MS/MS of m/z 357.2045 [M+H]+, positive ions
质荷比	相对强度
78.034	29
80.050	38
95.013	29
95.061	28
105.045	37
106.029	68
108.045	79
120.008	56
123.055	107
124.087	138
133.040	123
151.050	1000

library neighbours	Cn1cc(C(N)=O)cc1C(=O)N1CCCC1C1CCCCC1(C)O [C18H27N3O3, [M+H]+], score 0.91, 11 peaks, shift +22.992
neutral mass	356.1961
candidate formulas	C13H27F3N6S (+0.6 ppm), C18H24N6O2 (+3.2 ppm), C20H30F2OS (-3.7 ppm), C15H28N6O2S (-6.2 ppm), C12H29ClN6O4 (+9.4 ppm); 48 CHNOPSFCl formulas within 10 ppm
formula	C18H24N6O2
fragments	151.050 C7H7N2O2+, 133.040 C7H5N2O+, 124.087 C6H10N3+
rdbe	10
smiles	c1c(C(N)=O)cc(C(=O)N2CCCCC2c2nnc3n2CCCC3)n1C
instrument	Bruker timsTOF Pro 2
collision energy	60 eV
